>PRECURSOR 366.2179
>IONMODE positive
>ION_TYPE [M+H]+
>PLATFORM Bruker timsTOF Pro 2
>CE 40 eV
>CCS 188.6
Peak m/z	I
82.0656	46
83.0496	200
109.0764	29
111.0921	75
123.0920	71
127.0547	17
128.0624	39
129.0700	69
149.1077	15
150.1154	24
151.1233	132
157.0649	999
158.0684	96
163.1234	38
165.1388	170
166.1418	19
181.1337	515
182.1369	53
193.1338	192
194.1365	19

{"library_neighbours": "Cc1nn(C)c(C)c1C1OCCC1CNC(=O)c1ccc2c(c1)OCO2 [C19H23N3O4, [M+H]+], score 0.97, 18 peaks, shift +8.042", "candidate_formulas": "C22H27N3O2 (+0.8 ppm), C15H27N9S (-1.1 ppm), C15H32FN5S2 (+6.3 ppm), C19H28F5N (-9.8 ppm); 33 CHNOPSFCl formulas within 10 ppm", "formula": "C22H27N3O2", "precursor_ion": "C22H28N3O2+", "fragments": "193.1338 C11H17N2O+, 181.1337 C10H17N2O+, 165.1388 C10H17N2+, 157.0649 C11H9O+, 151.1233 C9H15N2+, 123.0920 C7H11N2+, 111.0921 C6H11N2+, 83.0496 C5H7O+", "smiles": "Cc1nn(C)c(C)c1C1OCCC1CNC(=O)c1ccc2c(c1)CCC=C2"}
